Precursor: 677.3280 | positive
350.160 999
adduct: [2M+Na]+
formula: C17H21N5O2
fragments: 350.160 C17H21N5NaO2+
rdbe: 10
instrument: Bruker timsTOF Pro 2
collision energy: 60 eV
ccs: 266.0
